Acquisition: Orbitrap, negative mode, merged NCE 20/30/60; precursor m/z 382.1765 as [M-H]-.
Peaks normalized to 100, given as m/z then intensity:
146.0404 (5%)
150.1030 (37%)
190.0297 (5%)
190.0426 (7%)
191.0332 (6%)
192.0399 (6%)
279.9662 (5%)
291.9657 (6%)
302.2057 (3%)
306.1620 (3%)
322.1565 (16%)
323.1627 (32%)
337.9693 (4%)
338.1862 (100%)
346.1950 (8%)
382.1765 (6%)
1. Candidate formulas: C22H26FN3S (+1.6 ppm), C21H25N3O4 (-1.9 ppm), C14H27F6N3S (+2.1 ppm); 34 CHNOPSFCl formulas within 5 ppm
2. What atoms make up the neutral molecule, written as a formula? C21H25N3O4
3. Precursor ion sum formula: C21H24N3O4-
4. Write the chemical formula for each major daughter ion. 338.1862 C20H24N3O2-; 322.1565 C19H20N3O2-; 306.1620 C19H20N3O-; 150.1030 C8H12N3-
5. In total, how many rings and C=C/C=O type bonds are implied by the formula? 11
6. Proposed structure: CCCc1nc(C)cc(N2CC3c4cccc(OC)c4OCC3(C(=O)O)C2)n1
